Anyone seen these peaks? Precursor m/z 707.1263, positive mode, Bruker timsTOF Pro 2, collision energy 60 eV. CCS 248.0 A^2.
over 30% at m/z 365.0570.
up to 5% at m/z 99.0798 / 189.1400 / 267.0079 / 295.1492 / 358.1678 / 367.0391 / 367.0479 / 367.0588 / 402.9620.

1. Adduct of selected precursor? [2M+Na]+
2. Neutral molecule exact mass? 342.0674
3. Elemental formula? C17H14N2O4S
4. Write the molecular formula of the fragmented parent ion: C34H28N4NaO8S2+
5. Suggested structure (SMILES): O=C(NCC1CCOC1=O)c1ccc(-c2nc3ccccc3s2)o1
